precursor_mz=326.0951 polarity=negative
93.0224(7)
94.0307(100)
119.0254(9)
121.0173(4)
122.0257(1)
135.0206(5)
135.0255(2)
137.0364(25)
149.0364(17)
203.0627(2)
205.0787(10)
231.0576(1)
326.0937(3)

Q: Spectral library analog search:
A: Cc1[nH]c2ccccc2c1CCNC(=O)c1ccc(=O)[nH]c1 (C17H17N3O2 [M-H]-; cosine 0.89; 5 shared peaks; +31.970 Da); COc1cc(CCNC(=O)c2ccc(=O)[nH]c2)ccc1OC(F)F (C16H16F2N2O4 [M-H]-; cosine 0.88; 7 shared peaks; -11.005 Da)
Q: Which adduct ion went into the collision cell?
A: [M-H]-
Q: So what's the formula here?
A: C17H14FN3O3
Q: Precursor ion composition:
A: C17H13FN3O3-
Q: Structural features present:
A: amide, benzene ring, pyridine, aryl fluoride
Q: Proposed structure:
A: O=C(NCCc1coc(-c2ccc(F)cc2)n1)c1ccc(O)nc1
Q: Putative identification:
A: N-{2-[2-(4-fluorophenyl)-1,3-oxazol-4-yl]ethyl}-6-hydroxypyridine-3-carboxamide
Q: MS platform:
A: Bruker timsTOF Pro 2
Q: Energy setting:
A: 40 eV
Q: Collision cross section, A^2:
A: 185.1
